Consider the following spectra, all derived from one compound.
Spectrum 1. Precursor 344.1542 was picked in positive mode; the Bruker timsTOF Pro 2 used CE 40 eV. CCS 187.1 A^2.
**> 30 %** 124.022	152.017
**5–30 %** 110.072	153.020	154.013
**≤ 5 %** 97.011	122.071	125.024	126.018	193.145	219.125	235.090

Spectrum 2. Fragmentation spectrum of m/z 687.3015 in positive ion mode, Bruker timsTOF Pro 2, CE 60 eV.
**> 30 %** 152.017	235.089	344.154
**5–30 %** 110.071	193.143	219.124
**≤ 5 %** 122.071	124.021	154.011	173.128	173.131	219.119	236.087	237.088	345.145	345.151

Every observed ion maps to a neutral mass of 343.1469 from 344.1542 as [M+H]+, 343.1471 from 687.3015 as [2M+H]+.
1. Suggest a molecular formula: C17H21N5OS
2. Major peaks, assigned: from the [2M+H]+ precursor, 344.154 C17H22N5OS+, 235.089 C12H15N2OS+, 219.124 C11H15N4O+, 152.017 C7H6NOS+, 110.071 C5H8N3+
3. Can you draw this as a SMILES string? CN(c1cccnn1)C1CCN(C(=O)c2cnc(C3CC3)s2)CC1
